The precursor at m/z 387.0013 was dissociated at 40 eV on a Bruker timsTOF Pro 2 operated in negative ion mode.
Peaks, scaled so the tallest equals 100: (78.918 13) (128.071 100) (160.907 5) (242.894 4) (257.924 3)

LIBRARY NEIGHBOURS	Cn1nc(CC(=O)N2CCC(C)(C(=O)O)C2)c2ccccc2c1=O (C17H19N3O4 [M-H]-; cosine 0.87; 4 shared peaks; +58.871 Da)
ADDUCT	[M-H]-
NEUTRAL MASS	388.0092
FORMULA	C14H17BrN2O4S
FRAGMENTS	160.907 C4H2BrS-, 128.071 C6H10NO2-, 78.918 Br-
DIAGNOSTIC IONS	78.918 = bromide
RDBE	7
SMILES	C(=O)(c1ccc(Br)s1)N(C)CC(=O)N1CCC(C(=O)O)CC1
NAME	1-{2-[1-(5-bromothiophen-2-yl)-N-methylformamido]acetyl}piperidine-4-carboxylic acid
